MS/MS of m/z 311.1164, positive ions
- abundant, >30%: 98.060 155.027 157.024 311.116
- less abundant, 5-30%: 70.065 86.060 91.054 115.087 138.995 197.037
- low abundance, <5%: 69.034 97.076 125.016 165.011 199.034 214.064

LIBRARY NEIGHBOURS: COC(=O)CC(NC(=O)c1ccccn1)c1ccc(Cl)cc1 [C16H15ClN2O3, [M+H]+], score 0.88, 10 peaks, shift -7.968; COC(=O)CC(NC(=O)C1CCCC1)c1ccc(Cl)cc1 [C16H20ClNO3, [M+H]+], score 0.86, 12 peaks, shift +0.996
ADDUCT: [M+H]+
NEUTRAL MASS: 310.1084
CANDIDATE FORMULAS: C16H14F4N2 (-0.6 ppm), C15H19ClN2O3 (+2.3 ppm), C9H19F4N2O3P (+7.0 ppm), C11H23N2O4PS (-8.0 ppm); 45 CHNOPSFCl formulas within 10 ppm
FORMULA: C15H19ClN2O3
PRECURSOR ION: C15H20ClN2O3+
FRAGMENTS: 155.027 C8H8ClO+; 115.087 C5H11N2O+; 98.060 C5H8NO+
DIAGNOSTIC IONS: 125.016 = chlorobenzyl, 91.054 = benzyl/tropylium, 70.065 = pyrrolinium (proline/pyrrolidine immonium)
GROUPS: ester; amide; methoxy; secondary amine; benzene ring; pyrrolidine; aryl chloride
SMILES: COC(=O)CC(NC(=O)C1CCNC1)c1ccc(Cl)cc1
INSTRUMENT: Bruker timsTOF Pro 2
COLLISION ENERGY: 20/40/60 eV combined
CCS: 179.3
